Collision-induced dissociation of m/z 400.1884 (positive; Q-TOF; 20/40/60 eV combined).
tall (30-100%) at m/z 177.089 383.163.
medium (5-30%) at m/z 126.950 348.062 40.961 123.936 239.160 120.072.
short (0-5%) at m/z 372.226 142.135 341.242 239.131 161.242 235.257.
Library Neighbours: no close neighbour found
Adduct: [M+NH4]+
Formula: C16H25F3N2O3S
Precursor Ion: C16H29F3N3O3S+
Neutral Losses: H3N (ammonia from the adduct) to 383.163
Smiles: NS(=O)(=O)CC1CCCN(C(=O)C2C3CCC(CC3)C2C(F)(F)F)C1
